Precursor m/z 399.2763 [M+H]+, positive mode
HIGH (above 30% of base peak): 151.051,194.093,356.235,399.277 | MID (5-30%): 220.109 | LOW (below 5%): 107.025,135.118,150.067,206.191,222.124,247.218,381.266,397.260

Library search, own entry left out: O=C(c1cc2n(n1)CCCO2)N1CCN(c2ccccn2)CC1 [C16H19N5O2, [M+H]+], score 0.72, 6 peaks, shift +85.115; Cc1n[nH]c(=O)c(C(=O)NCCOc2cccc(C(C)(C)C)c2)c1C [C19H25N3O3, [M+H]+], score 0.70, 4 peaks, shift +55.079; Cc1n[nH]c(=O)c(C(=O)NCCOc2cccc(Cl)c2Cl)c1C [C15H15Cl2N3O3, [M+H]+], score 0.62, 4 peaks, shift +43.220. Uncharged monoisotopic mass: 398.2682. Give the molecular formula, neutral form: C23H34N4O2. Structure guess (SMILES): O=C(c1cn2c(n1)COCC2)N1CCN(CCC23CC4CC(CC(C4)C2)C3)CC1. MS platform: Bruker timsTOF Pro 2. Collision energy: 40 eV. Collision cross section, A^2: 210.3.
